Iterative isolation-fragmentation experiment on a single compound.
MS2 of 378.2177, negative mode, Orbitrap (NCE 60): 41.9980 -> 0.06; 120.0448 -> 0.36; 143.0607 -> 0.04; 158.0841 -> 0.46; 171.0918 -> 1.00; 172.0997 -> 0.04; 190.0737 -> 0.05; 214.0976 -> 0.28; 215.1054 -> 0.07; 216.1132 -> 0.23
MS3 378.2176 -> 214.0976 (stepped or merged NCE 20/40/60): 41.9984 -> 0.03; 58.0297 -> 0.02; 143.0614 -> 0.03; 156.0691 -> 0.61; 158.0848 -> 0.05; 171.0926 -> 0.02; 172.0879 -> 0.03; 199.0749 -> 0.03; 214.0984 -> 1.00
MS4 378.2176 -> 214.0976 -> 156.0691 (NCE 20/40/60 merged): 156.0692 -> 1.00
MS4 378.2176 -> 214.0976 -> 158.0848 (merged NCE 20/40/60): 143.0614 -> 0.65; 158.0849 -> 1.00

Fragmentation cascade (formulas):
C23H28N3O2- -(C11H16O)-> C12H12N3O- -(C2H4NO)-> C10H8N2-
C23H28N3O2- -(C11H16O)-> C12H12N3O- -(C2H2NO)-> C10H10N2-
{"adduct": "[M-H]-", "formula": "C23H29N3O2", "smiles": "CCCCOc1ccc(CNC(=O)CCc2ccc3nc(CC)[nH]c3c2)cc1", "name": "N-[(4-BUTOXYPHENYL)METHYL]-3-(2-ETHYL-1H-1,3-BENZODIAZOL-5-YL)PROPANAMIDE"}
